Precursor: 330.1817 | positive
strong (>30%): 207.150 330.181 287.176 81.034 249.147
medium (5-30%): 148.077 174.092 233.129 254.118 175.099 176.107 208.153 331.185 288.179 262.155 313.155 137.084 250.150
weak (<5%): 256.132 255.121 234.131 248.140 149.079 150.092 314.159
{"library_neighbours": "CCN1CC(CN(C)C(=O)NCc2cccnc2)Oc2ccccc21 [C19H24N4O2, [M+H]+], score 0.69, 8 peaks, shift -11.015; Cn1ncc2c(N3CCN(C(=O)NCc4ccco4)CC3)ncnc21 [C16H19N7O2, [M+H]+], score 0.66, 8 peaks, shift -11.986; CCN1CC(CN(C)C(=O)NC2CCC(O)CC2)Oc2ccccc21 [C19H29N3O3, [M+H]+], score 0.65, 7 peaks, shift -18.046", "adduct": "[M+H]+", "formula": "C18H23N3O3", "groups": "aniline nitrogen, urea, benzene ring, furan", "smiles": "C1C(CN(C)C(=O)NCc2ccco2)Oc2ccccc2N1CC", "instrument": "Bruker timsTOF Pro 2", "collision_energy": "20 eV", "ccs": "173.7"}
